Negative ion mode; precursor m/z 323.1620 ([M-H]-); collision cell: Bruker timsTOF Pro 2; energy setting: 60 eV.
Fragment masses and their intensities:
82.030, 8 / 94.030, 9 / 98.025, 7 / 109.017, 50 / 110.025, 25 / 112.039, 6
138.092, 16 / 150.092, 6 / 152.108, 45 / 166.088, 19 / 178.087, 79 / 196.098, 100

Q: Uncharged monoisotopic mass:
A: 324.1685
Q: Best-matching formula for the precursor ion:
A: C16H23N2O5-
Q: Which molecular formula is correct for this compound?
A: C16H24N2O5
Q: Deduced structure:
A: O=C(O)CC1CN(C(=O)C2CC(=O)N(C3CCCC3)C2)CCO1
